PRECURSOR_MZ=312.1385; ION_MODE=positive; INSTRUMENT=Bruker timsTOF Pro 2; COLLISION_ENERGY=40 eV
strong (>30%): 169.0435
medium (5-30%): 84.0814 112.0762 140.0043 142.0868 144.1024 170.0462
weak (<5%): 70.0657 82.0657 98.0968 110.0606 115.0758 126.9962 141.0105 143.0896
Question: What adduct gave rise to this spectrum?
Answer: [M+H]+
Question: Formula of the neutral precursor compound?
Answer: C14H21N3O3S
Question: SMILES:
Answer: CCCc1csc(NC(=O)N2CCCC(C(=O)OC)C2)n1
